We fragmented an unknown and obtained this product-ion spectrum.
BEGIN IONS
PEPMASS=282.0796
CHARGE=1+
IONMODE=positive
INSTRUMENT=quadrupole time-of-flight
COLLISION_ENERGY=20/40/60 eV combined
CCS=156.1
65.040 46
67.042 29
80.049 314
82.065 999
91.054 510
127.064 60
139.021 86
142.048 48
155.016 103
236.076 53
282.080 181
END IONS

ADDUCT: [M+H]+
NEUTRAL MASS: 281.0722
FORMULA: C13H15NO4S
RDBE: 7
SMILES: c1(C)ccc(S(=O)(=O)NC(CCC#C)C(=O)O)cc1
